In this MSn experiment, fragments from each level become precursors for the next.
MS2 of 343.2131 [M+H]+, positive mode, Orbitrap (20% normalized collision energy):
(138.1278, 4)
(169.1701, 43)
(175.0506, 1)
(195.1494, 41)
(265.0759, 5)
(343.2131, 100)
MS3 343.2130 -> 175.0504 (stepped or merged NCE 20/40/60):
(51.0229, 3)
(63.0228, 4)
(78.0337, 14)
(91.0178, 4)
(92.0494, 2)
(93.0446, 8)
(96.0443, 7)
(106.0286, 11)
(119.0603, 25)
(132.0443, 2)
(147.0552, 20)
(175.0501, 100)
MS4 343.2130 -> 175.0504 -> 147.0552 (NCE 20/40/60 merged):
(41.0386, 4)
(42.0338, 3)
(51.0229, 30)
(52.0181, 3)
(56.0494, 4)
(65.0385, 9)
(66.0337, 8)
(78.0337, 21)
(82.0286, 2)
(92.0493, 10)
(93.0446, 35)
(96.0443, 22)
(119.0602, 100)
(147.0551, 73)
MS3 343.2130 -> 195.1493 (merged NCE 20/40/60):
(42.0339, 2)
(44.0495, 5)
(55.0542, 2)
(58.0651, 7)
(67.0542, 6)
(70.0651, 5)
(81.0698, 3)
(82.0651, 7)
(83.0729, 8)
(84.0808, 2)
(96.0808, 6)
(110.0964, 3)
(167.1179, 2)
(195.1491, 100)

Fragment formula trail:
C19H27N4O2+ -(C10H20N2)-> C9H7N2O2+ -(CO)-> C8H7N2O+
C19H27N4O2+ -(C8H8N2O)-> C11H19N2O+
formula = C19H26N4O2
smiles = Cc1nc2c(NC(=O)N3CCCC4(CCN(C)CC4)C3)cccc2o1
